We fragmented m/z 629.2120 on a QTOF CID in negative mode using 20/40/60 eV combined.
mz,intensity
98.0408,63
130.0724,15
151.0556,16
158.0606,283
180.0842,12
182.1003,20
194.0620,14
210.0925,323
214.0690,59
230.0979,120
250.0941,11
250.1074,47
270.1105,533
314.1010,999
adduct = [2M-H]-
neutral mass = 315.1082
formula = C15H16F3NO3
smiles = CCc1ccccc1C(=O)N1CCC(C(=O)O)(C(F)(F)F)C1
